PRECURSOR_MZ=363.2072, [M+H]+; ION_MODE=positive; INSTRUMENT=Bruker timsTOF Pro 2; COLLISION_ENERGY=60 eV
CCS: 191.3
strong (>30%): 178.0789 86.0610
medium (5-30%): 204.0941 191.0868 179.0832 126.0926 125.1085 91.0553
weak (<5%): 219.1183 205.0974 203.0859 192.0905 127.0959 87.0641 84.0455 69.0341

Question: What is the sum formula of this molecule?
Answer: C23H26N2O2
Question: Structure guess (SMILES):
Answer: CC(=O)NCCCC(=O)NCC1CC2c3ccccc3C1c1ccccc12
